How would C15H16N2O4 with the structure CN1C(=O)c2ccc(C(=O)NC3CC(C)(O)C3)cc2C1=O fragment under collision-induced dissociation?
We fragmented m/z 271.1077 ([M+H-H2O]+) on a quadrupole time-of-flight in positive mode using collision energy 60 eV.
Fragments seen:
big peaks (>30%):
75.023 [C6H3+]; 103.019 [C7H3O+]
mid-size peaks (5-30%):
74.015 [C6H2+]
